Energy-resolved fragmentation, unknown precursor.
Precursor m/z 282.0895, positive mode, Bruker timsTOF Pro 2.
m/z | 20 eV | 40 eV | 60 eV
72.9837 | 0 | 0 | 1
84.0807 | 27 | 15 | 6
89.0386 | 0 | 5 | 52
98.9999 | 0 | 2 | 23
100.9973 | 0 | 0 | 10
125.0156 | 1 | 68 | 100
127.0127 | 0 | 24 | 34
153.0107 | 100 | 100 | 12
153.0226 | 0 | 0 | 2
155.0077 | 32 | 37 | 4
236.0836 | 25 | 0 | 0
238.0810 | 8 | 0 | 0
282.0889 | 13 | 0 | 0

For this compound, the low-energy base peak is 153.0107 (C8H6ClO+) and the high-energy base peak is 125.0156 (C7H6Cl+).
What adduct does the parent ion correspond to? [M+H]+
Elemental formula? C14H16ClNO3
Resolved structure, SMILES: Cc1ccc(C(=O)N2CCCC2(C)C(=O)O)cc1Cl
Which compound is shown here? 1-(3-chloro-4-methylbenzoyl)-2-methylpyrrolidine-2-carboxylic acid
